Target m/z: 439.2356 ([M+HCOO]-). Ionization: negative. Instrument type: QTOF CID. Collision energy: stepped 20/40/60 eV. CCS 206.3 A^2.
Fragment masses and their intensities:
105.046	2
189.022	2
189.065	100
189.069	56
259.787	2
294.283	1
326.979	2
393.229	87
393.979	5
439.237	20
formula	C23H30N4O2
smiles	CCN(C(=O)NCCc1cccc(C(N)=O)c1)C1CCN(Cc2ccccc2)C1
